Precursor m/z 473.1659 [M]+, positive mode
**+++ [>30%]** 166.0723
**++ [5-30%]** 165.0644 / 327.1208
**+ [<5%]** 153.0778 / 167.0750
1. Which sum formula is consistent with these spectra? C20H23N7O7
2. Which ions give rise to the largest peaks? 327.1208 C15H15N6O3+; 166.0723 C6H8N5O+; 165.0644 C6H7N5O+; 153.0778 C6H9N4O+
3. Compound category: Pteridines and derivatives / Pterins and derivatives
4. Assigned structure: Nc1nc(=O)c2c([nH]1)NCC(CNc1ccc(C(=O)NC(CCC(=O)O)C(=O)O)cc1)N2C=O
5. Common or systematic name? Calcium levofolinate
6. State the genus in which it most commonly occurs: Homo
7. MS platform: Orbitrap ID-X
8. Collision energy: NCE 30
